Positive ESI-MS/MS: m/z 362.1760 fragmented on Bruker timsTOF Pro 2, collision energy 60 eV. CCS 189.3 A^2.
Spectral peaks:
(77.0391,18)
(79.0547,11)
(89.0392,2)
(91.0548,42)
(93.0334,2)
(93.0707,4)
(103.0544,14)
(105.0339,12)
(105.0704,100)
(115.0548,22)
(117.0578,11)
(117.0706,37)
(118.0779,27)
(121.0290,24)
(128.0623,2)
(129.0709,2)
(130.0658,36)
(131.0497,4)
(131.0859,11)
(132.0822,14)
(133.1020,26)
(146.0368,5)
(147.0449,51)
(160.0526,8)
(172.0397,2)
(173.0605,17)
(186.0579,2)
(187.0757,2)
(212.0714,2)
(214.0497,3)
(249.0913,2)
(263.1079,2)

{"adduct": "[M+H]+", "precursor_ion": "C23H24NO3+", "fragments": "147.0449 C9H7O2+; 133.1020 C10H13+; 118.0779 C9H10+; 117.0706 C9H9+; 115.0548 C9H7+; 105.0704 C8H9+; 91.0548 C7H7+; 77.0391 C6H5+", "formula": "C23H23NO3", "rdbe": "13", "groups": "amide, benzene ring", "smiles": "CC(C)c1ccc(CN(C(=O)c2cc(=O)c3ccccc3o2)C2CC2)cc1"}
